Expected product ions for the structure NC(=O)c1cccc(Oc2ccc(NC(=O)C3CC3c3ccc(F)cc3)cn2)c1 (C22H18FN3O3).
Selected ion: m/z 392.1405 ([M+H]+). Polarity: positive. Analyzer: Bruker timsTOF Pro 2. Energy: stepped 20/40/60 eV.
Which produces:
135.0613 (8), 145.0456 (10), 185.0717 (13), 319.1254 (7), 347.1202 (10), 375.1155 (100), 392.1430 (54)
Ion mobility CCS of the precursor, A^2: 209.7
